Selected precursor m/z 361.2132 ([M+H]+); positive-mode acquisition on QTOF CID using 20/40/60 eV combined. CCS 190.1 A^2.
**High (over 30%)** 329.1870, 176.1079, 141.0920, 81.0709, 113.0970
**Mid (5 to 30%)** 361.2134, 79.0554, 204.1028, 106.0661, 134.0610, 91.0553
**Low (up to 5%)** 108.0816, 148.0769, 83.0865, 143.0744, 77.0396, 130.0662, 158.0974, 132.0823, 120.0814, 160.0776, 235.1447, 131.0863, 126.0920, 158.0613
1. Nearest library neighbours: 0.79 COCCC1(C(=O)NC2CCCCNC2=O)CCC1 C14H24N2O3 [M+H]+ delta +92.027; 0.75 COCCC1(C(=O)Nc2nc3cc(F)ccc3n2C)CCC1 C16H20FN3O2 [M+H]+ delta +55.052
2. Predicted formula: C20H28N2O4
3. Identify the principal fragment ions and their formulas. 329.1870 C19H25N2O3+; 204.1028 C12H14NO2+; 176.1079 C11H14NO+; 141.0920 C8H13O2+; 113.0970 C7H13O+; 106.0661 C7H8N+; 81.0709 C6H9+; 79.0554 C6H7+
4. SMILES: C(CC1(C(=O)NCc2cccc(NC(=O)C3CCCO3)c2)CCC1)OC
